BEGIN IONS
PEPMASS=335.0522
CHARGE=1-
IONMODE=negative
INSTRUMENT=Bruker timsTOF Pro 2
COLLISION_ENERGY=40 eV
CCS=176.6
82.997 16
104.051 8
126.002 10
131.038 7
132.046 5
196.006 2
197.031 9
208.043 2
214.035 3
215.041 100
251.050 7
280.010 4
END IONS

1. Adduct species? [M-H]-
2. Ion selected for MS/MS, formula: C15H15N2O3S2-
3. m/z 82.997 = C4H3S-
4. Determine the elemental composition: C15H16N2O3S2
5. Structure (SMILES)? Cc1c(NC(=O)c2ccsc2)cccc1S(=O)(=O)NC1CC1
